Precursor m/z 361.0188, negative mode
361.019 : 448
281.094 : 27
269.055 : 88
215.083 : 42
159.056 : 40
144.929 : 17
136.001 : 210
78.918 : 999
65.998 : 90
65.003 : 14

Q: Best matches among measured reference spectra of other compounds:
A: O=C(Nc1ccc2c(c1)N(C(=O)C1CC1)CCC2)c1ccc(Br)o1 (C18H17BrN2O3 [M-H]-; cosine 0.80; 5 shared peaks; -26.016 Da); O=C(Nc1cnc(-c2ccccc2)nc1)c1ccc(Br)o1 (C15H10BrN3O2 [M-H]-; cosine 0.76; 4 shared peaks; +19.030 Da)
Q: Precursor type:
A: [M-H]-
Q: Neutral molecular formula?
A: C16H15BrN2O3
Q: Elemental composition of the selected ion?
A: C16H14BrN2O3-
Q: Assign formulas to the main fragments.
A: 215.083 C12H11N2O2-; 159.056 C9H7N2O-; 78.918 Br-
Q: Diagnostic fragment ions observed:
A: 78.918 = bromide
Q: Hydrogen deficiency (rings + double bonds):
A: 10
Q: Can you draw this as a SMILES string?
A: O=C(Nc1cccc(N2CCCCC2=O)c1)c1ccc(Br)o1
Q: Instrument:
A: Orbitrap ID-X
Q: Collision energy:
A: NCE 20/30/60 merged
